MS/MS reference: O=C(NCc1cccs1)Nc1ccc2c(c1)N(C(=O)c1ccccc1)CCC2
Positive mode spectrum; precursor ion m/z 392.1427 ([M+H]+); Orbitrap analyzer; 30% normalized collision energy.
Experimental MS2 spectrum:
# m/z (Th)|Height
97.010|1.00
105.033|0.09
265.134|0.04
291.114|0.09
308.139|0.06
349.136|0.03
375.116|0.07
